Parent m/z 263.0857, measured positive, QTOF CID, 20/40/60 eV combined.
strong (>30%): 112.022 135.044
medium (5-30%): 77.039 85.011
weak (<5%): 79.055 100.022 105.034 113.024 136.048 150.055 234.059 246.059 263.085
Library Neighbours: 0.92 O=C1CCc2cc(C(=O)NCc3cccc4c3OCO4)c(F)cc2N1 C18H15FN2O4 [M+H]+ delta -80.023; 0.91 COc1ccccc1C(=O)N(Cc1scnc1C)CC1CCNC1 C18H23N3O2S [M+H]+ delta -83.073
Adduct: [M+H]+
Formula: C13H14N2O2S
Fragments: 135.044 C8H7O2+, 112.022 C5H6NS+, 77.039 C6H5+
Diagnostic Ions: 77.039 = phenyl
Smiles: Cc1ncsc1CNCc1cccc2c1OCO2
